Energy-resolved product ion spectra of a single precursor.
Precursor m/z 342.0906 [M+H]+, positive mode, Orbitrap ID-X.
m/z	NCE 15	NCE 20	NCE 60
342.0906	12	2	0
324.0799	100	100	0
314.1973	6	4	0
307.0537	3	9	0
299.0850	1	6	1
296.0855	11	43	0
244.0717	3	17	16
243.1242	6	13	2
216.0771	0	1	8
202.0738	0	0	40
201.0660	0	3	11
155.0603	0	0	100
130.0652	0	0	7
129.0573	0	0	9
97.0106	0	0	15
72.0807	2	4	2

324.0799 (C17H14N3O2S+) rules the low-energy spectrum, and 155.0603 (C10H7N2+) rules the high-energy one.
Question: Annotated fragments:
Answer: 324.0799 C17H14N3O2S+; 296.0855 C16H14N3OS+; 244.0717 C12H10N3O3+; 202.0738 C11H10N2O2+; 201.0660 C11H9N2O2+; 155.0603 C10H7N2+; 97.0106 C5H5S+
Question: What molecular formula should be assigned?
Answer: C17H15N3O3S
Question: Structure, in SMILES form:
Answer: O=C(Cc1cccs1)NCc1cccc(-n2ccc(C(=O)O)n2)c1
